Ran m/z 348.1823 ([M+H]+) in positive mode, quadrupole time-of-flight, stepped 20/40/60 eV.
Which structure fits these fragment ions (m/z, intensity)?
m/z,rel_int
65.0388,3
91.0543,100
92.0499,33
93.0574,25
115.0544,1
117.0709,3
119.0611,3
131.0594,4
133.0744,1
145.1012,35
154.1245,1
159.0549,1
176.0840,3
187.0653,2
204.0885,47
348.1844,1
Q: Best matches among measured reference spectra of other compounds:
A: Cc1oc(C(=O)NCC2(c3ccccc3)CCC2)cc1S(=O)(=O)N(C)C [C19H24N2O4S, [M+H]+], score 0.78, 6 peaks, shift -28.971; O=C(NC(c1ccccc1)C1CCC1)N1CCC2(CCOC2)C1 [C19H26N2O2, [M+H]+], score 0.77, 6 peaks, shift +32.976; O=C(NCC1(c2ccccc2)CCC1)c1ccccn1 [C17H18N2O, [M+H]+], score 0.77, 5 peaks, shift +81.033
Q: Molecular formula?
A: C20H21N5O
Q: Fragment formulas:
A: 204.0885 C9H10N5O+; 145.1012 C11H13+; 91.0543 C7H7+
Q: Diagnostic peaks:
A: 91.0543 = benzyl/tropylium
Q: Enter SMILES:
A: O=C(NC(c1ccccc1)C1CCC1)c1cn(Cc2cccnc2)nn1
